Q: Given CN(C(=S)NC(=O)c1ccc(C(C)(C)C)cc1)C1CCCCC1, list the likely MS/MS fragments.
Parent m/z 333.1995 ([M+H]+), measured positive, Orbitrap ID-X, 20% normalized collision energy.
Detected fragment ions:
abundant (>30%): [74.0057 [C2H4NS+] 156.0839 [C8H14NS+] 251.1212 [C13H19N2OS+]]
less abundant (5-30%): [83.0854 [C6H11+] 114.1275 [C7H16N+] 161.0960 [C11H13O+] 178.1225 [C11H16NO+] 333.1990 [C19H29N2OS+]]
